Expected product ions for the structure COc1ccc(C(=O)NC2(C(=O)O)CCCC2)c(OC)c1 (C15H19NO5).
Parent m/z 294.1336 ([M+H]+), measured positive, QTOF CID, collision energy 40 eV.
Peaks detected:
| mass/charge | norm. int. | Annotation |
| :-: | :-: | :-: |
| 77.038 | 2 | C6H5+ |
| 122.036 | 8 | C7H6O2+ |
| 135.044 | 4 | C8H7O2+ |
| 150.031 | 5 | C8H6O3+ |
| 165.055 | 100 | C9H9O3+ |
